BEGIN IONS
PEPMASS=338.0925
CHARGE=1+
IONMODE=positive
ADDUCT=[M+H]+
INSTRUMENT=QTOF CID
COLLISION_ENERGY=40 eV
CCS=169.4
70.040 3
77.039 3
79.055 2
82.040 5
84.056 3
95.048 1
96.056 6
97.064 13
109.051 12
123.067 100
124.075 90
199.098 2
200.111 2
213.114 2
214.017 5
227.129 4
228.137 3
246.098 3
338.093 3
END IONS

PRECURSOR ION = C13H16N5O4S+
FORMULA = C13H15N5O4S
GROUPS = nitro; sulfonamide; benzene ring
SMILES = Cc1cc([N+](=O)[O-])c(S(=O)(=O)N2CCCn3ncnc32)cc1C
